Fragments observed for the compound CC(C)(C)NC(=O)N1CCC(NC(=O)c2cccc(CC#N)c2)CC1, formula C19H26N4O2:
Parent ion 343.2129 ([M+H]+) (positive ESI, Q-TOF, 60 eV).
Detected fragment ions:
67.055(25), 84.081(124), 89.039(202), 91.054(49), 116.050(1000), 134.060(90), 144.045(849), 161.072(22).
CCS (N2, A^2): 186.6
